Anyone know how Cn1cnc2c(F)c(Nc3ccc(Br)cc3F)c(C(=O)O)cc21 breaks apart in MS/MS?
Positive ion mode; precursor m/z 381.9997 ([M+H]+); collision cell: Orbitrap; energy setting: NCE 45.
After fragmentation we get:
149.0508=100 [C8H6FN2+],150.0586=12 [C8H7FN2+],160.9395=5
187.9504=54 [C6H4BrFN+],239.0853=14 [C14H10FN3+],259.0913=5 [C14H11F2N3+]
270.0473=7 [C14H6F2N3O+],285.0708=82 [C15H9F2N3O+],322.9864=19
338.0096=50 [C14H11BrF2N3+],381.9991=34 [C15H11BrF2N3O2+]
